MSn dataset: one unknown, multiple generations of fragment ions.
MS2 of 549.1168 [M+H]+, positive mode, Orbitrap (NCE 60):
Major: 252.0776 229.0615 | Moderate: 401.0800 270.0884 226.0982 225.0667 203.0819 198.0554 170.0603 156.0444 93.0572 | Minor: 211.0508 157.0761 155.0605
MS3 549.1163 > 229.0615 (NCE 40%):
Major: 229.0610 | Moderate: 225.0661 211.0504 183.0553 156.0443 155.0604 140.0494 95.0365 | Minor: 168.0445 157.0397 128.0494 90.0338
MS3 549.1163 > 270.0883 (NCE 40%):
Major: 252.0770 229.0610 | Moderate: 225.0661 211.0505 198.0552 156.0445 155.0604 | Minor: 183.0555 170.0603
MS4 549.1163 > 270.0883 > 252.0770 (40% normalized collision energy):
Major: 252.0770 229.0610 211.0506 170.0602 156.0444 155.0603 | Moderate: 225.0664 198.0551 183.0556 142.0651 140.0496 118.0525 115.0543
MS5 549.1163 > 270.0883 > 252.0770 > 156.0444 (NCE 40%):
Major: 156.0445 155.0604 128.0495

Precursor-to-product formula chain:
C23H17F8N4O3+ -(C9H5F8N)-> C14H12N3O3+ -(H2O)-> C14H10N3O2+
Predicted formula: C23H16F8N4O3. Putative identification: APS6-45. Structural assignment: CNC(=O)c1cc(Oc2ccc(NC(=O)Nc3cc(C(F)(C(F)(F)F)C(F)(F)F)ccc3F)cc2)ccn1.
